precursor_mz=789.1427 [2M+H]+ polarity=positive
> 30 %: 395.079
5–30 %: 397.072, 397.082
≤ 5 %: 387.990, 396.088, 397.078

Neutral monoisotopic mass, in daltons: 394.0696. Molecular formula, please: C19H14ClF3N2O2. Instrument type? Bruker timsTOF Pro 2. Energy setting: 20 eV. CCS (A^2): 269.7.
